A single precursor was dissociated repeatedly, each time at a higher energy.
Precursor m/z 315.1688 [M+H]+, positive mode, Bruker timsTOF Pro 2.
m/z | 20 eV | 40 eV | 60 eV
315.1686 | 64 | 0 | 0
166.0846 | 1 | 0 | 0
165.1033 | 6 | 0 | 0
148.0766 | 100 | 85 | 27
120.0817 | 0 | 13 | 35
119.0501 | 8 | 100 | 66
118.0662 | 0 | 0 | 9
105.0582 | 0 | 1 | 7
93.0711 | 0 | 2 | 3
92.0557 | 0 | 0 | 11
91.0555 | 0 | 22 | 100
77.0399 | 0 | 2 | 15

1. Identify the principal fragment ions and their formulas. 148.0766 C9H10NO+; 119.0501 C8H7O+
2. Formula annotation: C16H21F3N2O
3. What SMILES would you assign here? CNC(=O)c1cccc(CNC2CCCC(C(F)(F)F)C2)c1
